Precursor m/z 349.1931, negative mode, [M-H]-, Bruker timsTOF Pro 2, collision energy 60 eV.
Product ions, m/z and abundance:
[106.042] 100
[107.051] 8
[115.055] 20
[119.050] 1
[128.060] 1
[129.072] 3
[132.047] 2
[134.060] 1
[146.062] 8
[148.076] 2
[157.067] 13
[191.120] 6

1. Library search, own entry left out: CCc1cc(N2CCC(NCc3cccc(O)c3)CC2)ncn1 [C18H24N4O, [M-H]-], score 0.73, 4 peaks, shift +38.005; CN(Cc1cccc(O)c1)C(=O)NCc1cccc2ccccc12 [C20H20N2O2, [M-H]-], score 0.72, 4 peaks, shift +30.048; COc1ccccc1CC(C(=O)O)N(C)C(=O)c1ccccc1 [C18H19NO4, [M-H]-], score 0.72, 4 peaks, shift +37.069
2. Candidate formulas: C17H29F3N2S (+0.1 ppm), C12H27FN8OS (-2.5 ppm), C22H26N2O2 (+2.7 ppm); 32 CHNOPSFCl formulas within 10 ppm
3. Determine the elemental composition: C22H26N2O2
4. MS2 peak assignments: 157.067 C11H9O-, 146.062 C9H8NO-, 115.055 C9H7-, 107.051 C7H7O-, 106.042 C7H6O-
5. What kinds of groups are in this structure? amide; phenol; tertiary amine; benzene ring; piperazine
6. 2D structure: Cc1ccccc1C1(C(=O)N2CCN(Cc3cccc(O)c3)CC2)CC1
